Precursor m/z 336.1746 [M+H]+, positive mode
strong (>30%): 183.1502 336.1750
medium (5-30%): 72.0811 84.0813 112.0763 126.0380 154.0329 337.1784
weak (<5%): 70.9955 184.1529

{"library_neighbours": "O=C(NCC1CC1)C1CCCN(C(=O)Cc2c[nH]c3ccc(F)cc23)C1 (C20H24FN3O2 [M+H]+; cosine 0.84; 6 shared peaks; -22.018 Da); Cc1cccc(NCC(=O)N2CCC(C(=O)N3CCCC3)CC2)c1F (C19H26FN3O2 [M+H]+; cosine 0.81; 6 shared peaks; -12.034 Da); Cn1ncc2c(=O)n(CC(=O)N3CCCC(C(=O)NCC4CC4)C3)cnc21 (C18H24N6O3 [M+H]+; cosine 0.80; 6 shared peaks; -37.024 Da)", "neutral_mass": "335.1667", "candidate_formulas": "C15H19F2N7 (+1.0 ppm), C17H25N3O2S (+1.7 ppm), C12H25F4N3OS (+5.6 ppm), C13H25N3O7 (-5.7 ppm), C14H26F5NS (-9.8 ppm); 36 CHNOPSFCl formulas within 10 ppm", "formula": "C17H25N3O2S", "fragments": "183.1502 C10H19N2O+, 126.0380 C6H8NS+, 112.0763 C6H10NO+", "diagnostic_ions": "84.0813 = tetrahydropyridinium (piperidine type)", "smiles": "CCc1nc(CC(=O)N2CCC(C(=O)N3CCCC3)CC2)cs1", "instrument": "Bruker timsTOF Pro 2", "collision_energy": "stepped 20/40/60 eV", "ccs": "177.2"}
